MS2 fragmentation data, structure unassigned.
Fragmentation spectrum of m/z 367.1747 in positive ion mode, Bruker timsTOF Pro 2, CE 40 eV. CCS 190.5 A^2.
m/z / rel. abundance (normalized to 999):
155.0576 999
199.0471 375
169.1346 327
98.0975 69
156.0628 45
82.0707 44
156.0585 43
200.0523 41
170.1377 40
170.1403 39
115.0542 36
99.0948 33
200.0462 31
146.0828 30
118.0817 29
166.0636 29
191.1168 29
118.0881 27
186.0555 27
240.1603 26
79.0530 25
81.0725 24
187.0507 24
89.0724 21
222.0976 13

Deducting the [M+Na]+ adduct from the precursor gives 367.1747 - 22.9892 = 344.1855 Da.
Against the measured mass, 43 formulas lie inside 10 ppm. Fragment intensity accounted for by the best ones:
C18H24N4O3 +1.9 ppm, 91%
C12H25N8O2P +4.9 ppm, 92%
C16H21FN8 -5.4 ppm, 91%
C16H23F3N4O +9.0 ppm, 89%
Explained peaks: C18H24N4O3 ties C12H25N8O2P. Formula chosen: C18H24N4O3 (+1.9 ppm, RDBE 9).
Annotated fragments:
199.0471 C9H8N2NaO2+, loss of C9H16N2O
169.1346 C9H17N2O+, loss of C9H7N2NaO2
155.0576 C8H8N2Na+, loss of C10H16N2O3
98.0975 C6H12N+, loss of C12H12N3NaO3
Fragment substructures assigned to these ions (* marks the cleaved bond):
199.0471 *OC(=O)c1cn2ccc(C)cc2n1
169.1346 *C1CCC(NC(=O)NCC)CC1
155.0576 *c1cn2ccc(C)cc2n1
98.0975 *NC1CCC(*)CC1
The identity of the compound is CCNC(=O)NC1CCC(OC(=O)c2cn3ccc(C)cc3n2)CC1, formula C18H24N4O3.
